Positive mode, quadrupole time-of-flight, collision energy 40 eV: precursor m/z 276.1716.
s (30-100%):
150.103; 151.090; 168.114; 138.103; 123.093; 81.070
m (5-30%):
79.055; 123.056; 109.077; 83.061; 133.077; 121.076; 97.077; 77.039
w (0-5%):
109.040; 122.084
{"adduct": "[M+H]+", "formula": "C15H21N3O2", "smiles": "Cn1ccnc1C1OCCC1NC(=O)C1CC1C1CC1"}
